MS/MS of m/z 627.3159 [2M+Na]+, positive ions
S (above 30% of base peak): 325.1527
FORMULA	C17H22N2O3
FRAGMENTS	325.1527 C17H22N2NaO3+
INSTRUMENT	Bruker timsTOF Pro 2
COLLISION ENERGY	40 eV
CCS	243.7
